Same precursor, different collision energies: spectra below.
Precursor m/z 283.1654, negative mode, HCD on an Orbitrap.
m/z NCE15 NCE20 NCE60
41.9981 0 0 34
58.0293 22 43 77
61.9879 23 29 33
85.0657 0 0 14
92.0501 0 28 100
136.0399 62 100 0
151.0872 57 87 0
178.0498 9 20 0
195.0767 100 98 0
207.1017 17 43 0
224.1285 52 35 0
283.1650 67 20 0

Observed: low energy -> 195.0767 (C9H11N2O3-) base peak; high energy -> 92.0501 (C6H6N-) base peak.
Q: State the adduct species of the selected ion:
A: [M-H]-
Q: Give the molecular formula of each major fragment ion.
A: 224.1285 C12H18NO3-, 207.1017 C12H15O3-, 195.0767 C9H11N2O3-, 178.0498 C9H8NO3-, 151.0872 C8H11N2O-, 136.0399 C7H6NO2-, 92.0501 C6H6N-, 85.0657 C5H9O-
Q: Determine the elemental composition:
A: C14H24N2O4
Q: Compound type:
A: Carboxylic acids and derivatives / Amino acids, peptides, and analogues
Q: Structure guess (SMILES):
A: CCC(CC)OC1C=C(C(=O)O)CC(N)C1NC(C)=O
Q: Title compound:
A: Oseltamivir acid
